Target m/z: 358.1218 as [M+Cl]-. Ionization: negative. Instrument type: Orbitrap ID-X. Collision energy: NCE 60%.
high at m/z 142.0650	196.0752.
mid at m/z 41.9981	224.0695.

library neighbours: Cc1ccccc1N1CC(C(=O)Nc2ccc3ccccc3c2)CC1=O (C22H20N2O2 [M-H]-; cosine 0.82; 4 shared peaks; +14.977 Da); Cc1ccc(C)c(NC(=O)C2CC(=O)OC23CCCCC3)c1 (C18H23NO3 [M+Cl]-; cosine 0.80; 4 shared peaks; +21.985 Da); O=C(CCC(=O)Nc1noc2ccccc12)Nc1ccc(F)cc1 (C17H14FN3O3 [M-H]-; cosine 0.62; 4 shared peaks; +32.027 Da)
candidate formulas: C12H23ClFN5O2 (-0.1 ppm), C11H23FN5O3P (+0.4 ppm), C20H21NO3 (+0.8 ppm), C10H19F2N7O3 (+2.0 ppm), C17H22FNO4 (-2.7 ppm); 18 CHNOPSFCl formulas within 5 ppm
formula: C20H21NO3
fragments: 41.9981 CNO-
smiles: C12(CCCCC1)OC(=O)CC2C(=O)Nc1cccc2ccccc12
